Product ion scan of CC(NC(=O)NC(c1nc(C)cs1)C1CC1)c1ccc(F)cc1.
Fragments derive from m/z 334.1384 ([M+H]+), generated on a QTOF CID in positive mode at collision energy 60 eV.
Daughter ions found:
strong (>30%): 137.030 [C7H7NS+] 150.038 [C8H8NS+] 152.053 [C8H10NS+]
medium (5-30%): 77.039 [C6H5+] 103.054 [C8H7+] 112.022 [C5H6NS+] 113.029 [C5H7NS+] 118.065 [C8H8N+] 119.073 [C8H9N+] 123.061 [C8H8F+] 136.022 [C7H6NS+]
weak (<5%): 70.995 72.003 73.010 78.033 [C5H4N+] 80.049 [C5H6N+] 104.050 [C7H6N+] 108.081 111.026
Collision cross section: 175.6
